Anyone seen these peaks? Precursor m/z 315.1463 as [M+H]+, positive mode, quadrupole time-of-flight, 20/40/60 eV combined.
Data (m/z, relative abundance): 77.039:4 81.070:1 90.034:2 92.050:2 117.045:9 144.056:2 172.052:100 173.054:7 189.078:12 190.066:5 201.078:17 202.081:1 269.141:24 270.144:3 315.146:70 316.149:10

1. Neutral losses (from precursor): CH2O2 (formic acid (or H2O + CO)) to 269.141
2. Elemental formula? C16H18N4O3
3. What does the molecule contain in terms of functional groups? carboxylic acid; amide; benzene ring; piperidine
4. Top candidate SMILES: C1CC(C)(C(=O)O)CCN1C(=O)c1ncn(-c2ccccc2)n1
